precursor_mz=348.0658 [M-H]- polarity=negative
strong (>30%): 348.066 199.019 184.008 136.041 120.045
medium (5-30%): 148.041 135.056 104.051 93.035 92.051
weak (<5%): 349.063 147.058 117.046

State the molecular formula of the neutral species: C15H15N3O5S
What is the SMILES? NC(=O)c1ccc(S(=O)(=O)NC(Cc2ccncc2)C(=O)O)cc1
Instrument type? Bruker timsTOF Pro 2
Energy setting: 20/40/60 eV combined
Collision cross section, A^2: 182.0
